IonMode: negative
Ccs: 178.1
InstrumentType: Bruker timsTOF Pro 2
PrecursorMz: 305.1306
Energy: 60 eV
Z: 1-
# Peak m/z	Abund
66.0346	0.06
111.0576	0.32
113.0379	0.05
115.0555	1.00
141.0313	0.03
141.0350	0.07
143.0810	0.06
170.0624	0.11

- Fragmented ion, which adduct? [M-H]-
- What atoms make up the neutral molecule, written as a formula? C16H19FN2O3
- Functional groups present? amide; methoxy; benzene ring; pyrrolidine; aryl fluoride
- Please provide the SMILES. COC1CC(C(N)=O)N(C(=O)CC=Cc2ccccc2F)C1
